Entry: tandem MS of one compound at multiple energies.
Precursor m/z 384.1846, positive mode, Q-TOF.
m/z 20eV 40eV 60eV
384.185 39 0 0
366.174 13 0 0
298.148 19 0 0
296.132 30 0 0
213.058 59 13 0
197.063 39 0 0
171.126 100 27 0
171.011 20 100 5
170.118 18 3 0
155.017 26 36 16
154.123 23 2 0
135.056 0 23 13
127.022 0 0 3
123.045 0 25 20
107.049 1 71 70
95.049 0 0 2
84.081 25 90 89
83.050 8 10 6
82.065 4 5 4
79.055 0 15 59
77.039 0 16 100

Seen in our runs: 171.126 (C9H17NO2+) tops the low-energy scan, 77.039 (C6H5+) tops the high-energy scan.
Precursor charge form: [M+H]+. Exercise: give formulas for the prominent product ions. 366.174 C19H28NO4S+, 298.148 C15H24NO3S+, 296.132 C15H22NO3S+, 213.058 C10H13O3S+, 197.063 C10H13O2S+, 171.126 C9H17NO2+, 171.011 C7H7O3S+, 170.118 C9H16NO2+. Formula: C19H29NO5S. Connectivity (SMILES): Cc1cc(S(=O)(=O)N2CC(C)(C)OC3(CCOC3)C2)ccc1OC(C)C.
